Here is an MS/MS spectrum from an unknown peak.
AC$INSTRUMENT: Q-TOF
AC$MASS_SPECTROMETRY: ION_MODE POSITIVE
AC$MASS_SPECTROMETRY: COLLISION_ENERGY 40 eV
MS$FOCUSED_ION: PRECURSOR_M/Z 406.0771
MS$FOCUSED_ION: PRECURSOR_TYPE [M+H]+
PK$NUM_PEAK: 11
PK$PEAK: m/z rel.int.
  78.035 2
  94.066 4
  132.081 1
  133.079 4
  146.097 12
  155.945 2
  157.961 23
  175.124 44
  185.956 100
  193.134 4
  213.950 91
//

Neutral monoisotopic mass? 405.0688. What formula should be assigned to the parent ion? C18H21BrN3O3+. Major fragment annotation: 213.950 C7H5BrNO2+; 185.956 C6H5BrNO+; 175.124 C11H15N2+. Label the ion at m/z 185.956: C6H5BrNO+. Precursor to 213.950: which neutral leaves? C11H16N2O. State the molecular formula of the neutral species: C18H20BrN3O3. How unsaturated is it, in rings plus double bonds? 10. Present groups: amide; alcohol; pyridine; piperidine; aryl bromide. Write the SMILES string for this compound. O=C(Cn1cc(Br)ccc1=O)N1CCC(O)(Cc2ccncc2)CC1.
